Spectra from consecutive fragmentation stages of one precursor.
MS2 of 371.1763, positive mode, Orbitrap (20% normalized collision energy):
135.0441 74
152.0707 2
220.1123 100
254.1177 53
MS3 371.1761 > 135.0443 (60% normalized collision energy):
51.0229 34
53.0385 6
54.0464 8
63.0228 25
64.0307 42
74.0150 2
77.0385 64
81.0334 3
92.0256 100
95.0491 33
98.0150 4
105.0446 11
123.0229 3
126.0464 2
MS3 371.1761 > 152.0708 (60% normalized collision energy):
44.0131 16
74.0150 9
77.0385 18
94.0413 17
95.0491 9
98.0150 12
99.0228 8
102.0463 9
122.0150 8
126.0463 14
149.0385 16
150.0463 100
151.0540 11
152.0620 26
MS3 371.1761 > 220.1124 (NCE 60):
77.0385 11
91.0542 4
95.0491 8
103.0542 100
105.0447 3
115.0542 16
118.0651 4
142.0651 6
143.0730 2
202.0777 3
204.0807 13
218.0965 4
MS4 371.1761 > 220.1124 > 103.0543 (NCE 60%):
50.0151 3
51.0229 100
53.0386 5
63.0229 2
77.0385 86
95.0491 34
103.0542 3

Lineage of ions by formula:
C24H23N2O2+ -(C16H16N2)-> C8H7O2+
C24H23N2O2+ -(C16H13N)-> C8H10NO2+
C24H23N2O2+ -(C8H9NO2)-> C16H14N+ -(C8H7N)-> C8H7+
Q: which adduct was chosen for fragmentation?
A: [M+H]+
Q: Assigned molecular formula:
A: C24H22N2O2
Q: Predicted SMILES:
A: COc1cccc(C(=O)NCC(c2ccccc2)c2c[nH]c3ccccc23)c1
Q: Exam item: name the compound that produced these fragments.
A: N-[2-(1H-indol-3-yl)-2-phenylethyl]-3-methoxybenzamide
